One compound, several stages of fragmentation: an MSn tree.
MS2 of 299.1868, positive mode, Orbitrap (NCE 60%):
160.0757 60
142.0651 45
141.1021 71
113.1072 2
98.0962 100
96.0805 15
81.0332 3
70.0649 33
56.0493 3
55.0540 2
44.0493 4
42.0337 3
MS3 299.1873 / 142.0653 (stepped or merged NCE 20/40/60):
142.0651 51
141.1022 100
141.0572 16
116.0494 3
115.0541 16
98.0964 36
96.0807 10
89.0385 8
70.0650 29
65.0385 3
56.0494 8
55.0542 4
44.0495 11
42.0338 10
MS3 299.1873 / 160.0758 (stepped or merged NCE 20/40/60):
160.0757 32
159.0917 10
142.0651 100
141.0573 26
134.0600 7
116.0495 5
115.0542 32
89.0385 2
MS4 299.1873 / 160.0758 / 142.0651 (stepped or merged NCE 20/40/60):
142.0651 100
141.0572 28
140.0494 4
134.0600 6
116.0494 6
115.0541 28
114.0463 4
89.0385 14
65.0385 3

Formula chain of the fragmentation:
C17H23N4O+, minus C7H15N3O gives C10H8N+
ADDUCT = [M+H]+
FORMULA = C17H22N4O
SMILES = CN1CCCC1CNC(=O)NCc1cccc2cccnc12
